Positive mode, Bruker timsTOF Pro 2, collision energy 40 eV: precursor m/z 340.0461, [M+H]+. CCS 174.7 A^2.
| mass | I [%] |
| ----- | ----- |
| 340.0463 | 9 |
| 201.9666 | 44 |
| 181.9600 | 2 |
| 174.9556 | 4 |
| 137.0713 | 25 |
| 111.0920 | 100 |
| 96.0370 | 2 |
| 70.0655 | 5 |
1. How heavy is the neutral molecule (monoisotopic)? 339.0383
2. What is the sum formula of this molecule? C14H15BrFN3O
3. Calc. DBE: 8
4. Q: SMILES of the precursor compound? Cc1nn(C)c(C)c1C(=O)Nc1ccc(Br)c(C)c1F
